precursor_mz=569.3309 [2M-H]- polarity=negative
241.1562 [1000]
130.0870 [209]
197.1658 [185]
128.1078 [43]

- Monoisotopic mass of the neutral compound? 285.1689
- Formula: C13H23N3O4
- Sum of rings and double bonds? 4
- Can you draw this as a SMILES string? CC(C)CC(NC(=O)C1CCCN(C(N)=O)C1)C(=O)O
- Instrument: Bruker timsTOF Pro 2
- CE: 60 eV
- CCS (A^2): 237.4
